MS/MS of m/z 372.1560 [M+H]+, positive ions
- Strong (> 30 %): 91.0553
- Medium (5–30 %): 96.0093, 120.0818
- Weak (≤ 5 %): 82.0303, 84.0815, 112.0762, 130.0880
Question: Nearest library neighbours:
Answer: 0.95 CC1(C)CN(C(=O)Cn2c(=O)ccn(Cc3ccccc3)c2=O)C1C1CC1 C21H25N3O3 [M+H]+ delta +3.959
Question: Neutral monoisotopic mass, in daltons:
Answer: 371.1481
Question: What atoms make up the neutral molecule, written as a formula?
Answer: C19H21N3O5
Question: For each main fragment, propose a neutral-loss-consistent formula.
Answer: 96.0093 C4H2NO2+; 91.0553 C7H7+
Question: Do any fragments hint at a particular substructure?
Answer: 91.0553 = benzyl/tropylium, 84.0815 = tetrahydropyridinium (piperidine type)
Question: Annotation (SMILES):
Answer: N1(C(=O)Cn2c(=O)ccn(Cc3ccccc3)c2=O)CCCC(C(=O)O)C1
Question: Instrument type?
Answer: Bruker timsTOF Pro 2
Question: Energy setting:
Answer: 60 eV
Question: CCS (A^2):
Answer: 182.4
